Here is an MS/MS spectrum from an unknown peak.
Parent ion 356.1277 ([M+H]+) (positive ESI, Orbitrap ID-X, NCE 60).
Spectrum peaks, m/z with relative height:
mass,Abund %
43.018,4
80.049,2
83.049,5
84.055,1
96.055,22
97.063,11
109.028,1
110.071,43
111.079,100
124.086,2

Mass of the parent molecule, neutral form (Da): 355.1202. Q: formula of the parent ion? C15H22N3O5S+. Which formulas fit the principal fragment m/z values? 111.079 C5H9N3+, 110.071 C5H8N3+, 83.049 C5H7O+, 43.018 C2H3O+. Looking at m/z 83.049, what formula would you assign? C5H7O+. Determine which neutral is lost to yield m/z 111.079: C10H13O5S. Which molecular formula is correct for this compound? C15H21N3O5S. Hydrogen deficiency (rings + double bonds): 7. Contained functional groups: ester, methoxy, aniline nitrogen, sulfonamide, furan, pyrazole. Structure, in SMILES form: CCCC(C)c1cc(NS(=O)(=O)c2cc(C(=O)OC)oc2C)n[nH]1.
